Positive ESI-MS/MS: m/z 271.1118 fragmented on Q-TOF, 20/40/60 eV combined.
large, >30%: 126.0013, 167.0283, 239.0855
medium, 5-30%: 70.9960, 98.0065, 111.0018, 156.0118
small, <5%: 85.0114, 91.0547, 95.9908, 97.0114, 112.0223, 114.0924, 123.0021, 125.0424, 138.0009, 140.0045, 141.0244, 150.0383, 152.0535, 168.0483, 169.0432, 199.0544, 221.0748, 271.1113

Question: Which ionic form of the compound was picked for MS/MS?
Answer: [M+H]+
Question: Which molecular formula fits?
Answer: C12H18N2O3S
Question: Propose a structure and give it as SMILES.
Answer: COCc1ncsc1C(=O)N1CCOCC1(C)C
